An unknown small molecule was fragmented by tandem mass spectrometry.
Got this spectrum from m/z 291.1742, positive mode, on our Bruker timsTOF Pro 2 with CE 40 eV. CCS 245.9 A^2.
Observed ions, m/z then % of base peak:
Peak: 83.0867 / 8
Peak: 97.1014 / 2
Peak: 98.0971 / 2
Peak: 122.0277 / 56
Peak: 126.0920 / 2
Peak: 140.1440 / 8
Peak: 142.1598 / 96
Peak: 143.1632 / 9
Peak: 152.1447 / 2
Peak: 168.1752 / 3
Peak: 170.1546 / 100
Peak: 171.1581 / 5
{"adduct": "[M+H]+", "precursor_ion": "C13H27N2O3S+", "formula": "C13H26N2O3S", "smiles": "CCCC1CCCN(C(=O)C(C)NS(C)(=O)=O)CC1"}
